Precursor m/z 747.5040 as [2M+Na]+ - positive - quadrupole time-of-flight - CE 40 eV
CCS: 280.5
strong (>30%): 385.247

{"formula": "C21H34N2O3"}
